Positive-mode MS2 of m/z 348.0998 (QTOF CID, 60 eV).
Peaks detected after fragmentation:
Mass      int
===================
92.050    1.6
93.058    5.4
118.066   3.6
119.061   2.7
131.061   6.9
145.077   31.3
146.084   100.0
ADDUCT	[M+H]+
FORMULA	C14H16F3N3O2S
SMILES	Cc1cccc2nc(CS(=O)C(C)C(=O)NCC(F)(F)F)cn12
